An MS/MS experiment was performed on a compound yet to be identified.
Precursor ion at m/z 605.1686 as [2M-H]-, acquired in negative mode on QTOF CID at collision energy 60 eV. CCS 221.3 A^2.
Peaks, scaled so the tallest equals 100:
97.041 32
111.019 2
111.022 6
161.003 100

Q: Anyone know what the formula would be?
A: C11H17N3O5S
Q: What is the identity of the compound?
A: 1-[(3-amino-5-methyl-1,2-oxazol-4-yl)sulfonyl]-5,5-dimethylpyrrolidine-2-carboxylic acid
Q: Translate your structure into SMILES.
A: N1(S(=O)(=O)c2c(N)noc2C)C(C(=O)O)CCC1(C)C
